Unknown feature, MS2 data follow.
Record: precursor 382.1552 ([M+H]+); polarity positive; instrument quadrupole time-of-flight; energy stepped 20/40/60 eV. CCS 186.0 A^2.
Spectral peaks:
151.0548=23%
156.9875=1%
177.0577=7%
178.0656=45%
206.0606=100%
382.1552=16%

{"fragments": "206.0606 C14H8NO+; 178.0656 C13H8N+; 177.0577 C13H7N+; 151.0548 C12H7+", "formula": "C24H19N3O2", "rdbe": "17", "smiles": "N#Cc1ccccc1-c1ccccc1C(=O)Nc1ccc(N2CCCC2=O)cc1"}
